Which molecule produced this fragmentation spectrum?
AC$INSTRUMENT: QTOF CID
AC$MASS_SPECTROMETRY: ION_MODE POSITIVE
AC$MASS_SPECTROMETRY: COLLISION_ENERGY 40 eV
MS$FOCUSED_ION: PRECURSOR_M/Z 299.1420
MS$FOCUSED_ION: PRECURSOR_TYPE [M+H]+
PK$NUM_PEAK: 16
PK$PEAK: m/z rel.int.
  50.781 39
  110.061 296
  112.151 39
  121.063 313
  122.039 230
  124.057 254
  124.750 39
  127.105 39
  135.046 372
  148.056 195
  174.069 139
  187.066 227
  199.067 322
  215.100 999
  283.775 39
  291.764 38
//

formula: C15H15FN6
smiles: Cc1nnnn1Cc1nn(-c2ccc(F)cc2)c2c1CCC2
